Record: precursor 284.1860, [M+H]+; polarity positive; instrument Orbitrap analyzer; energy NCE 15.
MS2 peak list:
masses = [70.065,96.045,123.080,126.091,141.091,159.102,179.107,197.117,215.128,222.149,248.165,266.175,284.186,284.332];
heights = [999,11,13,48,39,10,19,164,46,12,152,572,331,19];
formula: C15H25NO4
smiles: C(=O)(C(C)C(=O)CCCCC(O)C(C)O)N1C=CCC1
